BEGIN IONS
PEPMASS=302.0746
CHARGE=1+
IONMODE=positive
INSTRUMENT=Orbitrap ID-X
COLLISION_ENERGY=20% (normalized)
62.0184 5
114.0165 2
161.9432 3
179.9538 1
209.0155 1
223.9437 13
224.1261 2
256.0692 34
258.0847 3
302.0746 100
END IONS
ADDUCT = [M+H]+
CANDIDATE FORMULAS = C12H10F3N3O3 (-0.3 ppm), C11H21Cl2NO2S (+1.1 ppm), C14H14ClF2NO2 (-2.6 ppm); 26 CHNOPSFCl formulas within 5 ppm
FORMULA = C12H10F3N3O3
GROUPS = carboxylic acid; amide; pyridine; imidazole; trifluoromethyl
SMILES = CC(NC(=O)c1ccn2cc(C(F)(F)F)nc2c1)C(=O)O
